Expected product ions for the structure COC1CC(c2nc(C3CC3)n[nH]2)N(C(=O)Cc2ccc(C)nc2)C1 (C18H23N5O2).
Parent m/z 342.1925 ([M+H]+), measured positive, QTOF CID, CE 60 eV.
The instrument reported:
# m/z	I(rel)
68.049	26
77.039	26
79.054	24
106.065	83
110.072	67
134.060	100
136.087	20
